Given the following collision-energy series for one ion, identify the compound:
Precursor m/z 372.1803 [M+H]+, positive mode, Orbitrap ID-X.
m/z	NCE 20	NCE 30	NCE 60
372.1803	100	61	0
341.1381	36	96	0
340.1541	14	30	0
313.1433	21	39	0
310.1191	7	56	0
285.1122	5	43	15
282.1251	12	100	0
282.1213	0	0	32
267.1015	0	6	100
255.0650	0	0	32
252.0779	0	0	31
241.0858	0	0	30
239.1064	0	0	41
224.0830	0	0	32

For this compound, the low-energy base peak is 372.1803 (C21H26NO5+) and the high-energy base peak is 267.1015 (C17H15O3+).
fragments: 341.1381 C20H21O5+, 340.1541 C20H22NO4+, 313.1433 C19H21O4+, 310.1191 C19H18O4+, 285.1122 C17H17O4+, 282.1251 C18H18O3+, 267.1015 C17H15O3+, 255.0650 C15H11O4+
formula: C21H25NO5
name: Demecolcine
smiles: CNC1CCc2cc(OC)c(OC)c(OC)c2-c2ccc(OC)c(=O)cc21
reported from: Colchicum autumnale, Colchicum robustum, Colchicum speciosum, Colchicum schimperi, among others
